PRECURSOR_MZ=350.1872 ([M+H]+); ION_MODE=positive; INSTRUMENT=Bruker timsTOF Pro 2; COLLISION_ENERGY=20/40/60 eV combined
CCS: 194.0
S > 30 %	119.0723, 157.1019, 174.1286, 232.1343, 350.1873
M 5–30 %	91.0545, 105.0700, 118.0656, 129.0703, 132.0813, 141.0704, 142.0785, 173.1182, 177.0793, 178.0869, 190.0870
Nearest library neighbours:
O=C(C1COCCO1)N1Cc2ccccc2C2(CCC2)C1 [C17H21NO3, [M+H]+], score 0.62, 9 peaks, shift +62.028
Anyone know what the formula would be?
C21H23N3O2
Annotate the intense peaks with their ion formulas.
232.1343 C14H18NO2+, 178.0869 C10H12NO2+, 174.1286 C12H16N+, 119.0723 C8H9N+, 91.0545 C7H7+
Diagnostic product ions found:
91.0545 = benzyl/tropylium
Does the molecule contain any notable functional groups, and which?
amide; benzene ring; imidazole
Molecular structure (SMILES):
O=C(COCC1CC1)NCc1ccc(Cn2cnc3ccccc32)cc1
